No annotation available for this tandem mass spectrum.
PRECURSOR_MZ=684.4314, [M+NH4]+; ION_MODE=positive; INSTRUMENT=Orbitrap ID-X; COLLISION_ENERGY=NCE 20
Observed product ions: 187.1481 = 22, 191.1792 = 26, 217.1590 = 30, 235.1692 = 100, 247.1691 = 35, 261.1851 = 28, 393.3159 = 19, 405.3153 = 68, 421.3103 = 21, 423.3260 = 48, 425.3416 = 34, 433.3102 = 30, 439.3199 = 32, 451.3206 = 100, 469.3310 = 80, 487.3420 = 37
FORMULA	C36H58O11
NP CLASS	Terpenoids > Triterpenoids
SMILES	CC1(C)CCC2(C(=O)O)CCC3(C)C(=CCC4C5(C)CC(O)C(OC6OC(CO)C(O)C(O)C6O)C(C)(CO)C5C(O)CC43C)C2C1
NAME	3-(Hexopyranosyloxy)-2,6,23-trihydroxyolean-12-en-28-oic acid
MAIN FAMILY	Sapotaceae
